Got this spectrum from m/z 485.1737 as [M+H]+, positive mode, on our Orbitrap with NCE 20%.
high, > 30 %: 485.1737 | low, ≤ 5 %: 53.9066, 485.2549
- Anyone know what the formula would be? C25H28N2O6S
- Deduce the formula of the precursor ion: C25H29N2O6S+
